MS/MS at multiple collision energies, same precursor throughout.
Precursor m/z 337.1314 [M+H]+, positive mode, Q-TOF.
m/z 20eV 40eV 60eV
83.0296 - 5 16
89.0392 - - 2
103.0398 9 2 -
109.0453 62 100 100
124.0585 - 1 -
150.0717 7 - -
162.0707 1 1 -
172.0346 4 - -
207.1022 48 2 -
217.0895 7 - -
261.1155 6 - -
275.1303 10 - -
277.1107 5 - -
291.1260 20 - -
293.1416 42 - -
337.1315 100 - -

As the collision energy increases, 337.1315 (C15H18FN4O4+) gives way to 109.0453 (C7H6F+) as the dominant ion.
{"formula": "C15H17FN4O4", "smiles": "c1cccc(Cn2nnc(NC(=O)C(C)(OC)C(=O)O)c2C)c1F"}
